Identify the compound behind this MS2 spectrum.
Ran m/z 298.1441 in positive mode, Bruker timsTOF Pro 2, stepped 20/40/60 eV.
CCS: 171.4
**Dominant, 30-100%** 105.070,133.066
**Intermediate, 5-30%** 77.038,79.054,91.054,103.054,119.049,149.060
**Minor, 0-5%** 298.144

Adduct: [M+H]+
Formula: C18H19NO3
Groups: amide, benzene ring
Smiles: Cc1ccc(C(=O)NCCc2ccc3c(c2)OCO3)cc1C
Name: N-[2-(1,3-dioxaindan-5-yl)ethyl]-3,4-dimethylbenzamide
